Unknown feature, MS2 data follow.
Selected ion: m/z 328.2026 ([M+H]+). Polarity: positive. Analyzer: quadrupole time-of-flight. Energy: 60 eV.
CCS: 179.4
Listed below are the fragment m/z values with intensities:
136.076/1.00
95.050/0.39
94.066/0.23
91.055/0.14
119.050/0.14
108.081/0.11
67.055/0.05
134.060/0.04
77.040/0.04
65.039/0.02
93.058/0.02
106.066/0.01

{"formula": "C19H25N3O2", "smiles": "CCCNC(=O)c1cccc(CNC2CCCc3oc(C)nc32)c1", "name": "3-{[(2-methyl-4,5,6,7-tetrahydro-1,3-benzoxazol-4-yl)amino]methyl}-N-propylbenzamide"}
